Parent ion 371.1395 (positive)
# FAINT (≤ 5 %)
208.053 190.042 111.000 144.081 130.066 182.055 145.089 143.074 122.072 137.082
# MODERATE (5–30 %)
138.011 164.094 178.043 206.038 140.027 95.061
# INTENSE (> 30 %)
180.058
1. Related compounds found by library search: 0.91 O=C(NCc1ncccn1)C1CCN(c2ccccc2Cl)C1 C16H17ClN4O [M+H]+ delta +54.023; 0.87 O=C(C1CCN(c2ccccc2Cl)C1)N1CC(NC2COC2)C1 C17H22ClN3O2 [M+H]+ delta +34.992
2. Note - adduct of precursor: [M+H]+
3. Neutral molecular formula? C18H19ClN6O
4. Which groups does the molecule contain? aniline nitrogen, benzene ring, pyrrolidine, aryl chloride
5. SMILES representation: n1c(-c2cnc(N(C)C)cn2)noc1C1CCN(c2ccccc2Cl)C1
6. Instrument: Bruker timsTOF Pro 2
7. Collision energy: 40 eV
8. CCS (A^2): 188.3
